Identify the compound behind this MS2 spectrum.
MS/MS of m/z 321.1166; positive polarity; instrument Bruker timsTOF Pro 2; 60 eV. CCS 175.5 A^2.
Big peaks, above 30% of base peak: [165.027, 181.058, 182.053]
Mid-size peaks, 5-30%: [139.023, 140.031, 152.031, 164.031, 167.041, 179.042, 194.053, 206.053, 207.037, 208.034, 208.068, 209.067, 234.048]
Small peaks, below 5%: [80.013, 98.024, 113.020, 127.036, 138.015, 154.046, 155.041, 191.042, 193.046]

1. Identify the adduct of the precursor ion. [M+H]+
2. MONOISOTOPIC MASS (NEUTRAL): 320.1085
3. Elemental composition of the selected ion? C15H15F2N4O2+
4. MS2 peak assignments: 206.053 C10H6F2N3+, 182.053 C8H6F2N3+, 179.042 C9H5F2N2+, 167.041 C8H5F2N2+, 165.027 C8H3F2N2+
5. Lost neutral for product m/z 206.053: C5H9NO2
6. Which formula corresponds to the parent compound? C15H14F2N4O2
7. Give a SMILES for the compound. CC(C)N1C(=O)CC(Nc2ncnc3cc(F)c(F)cc23)C1=O
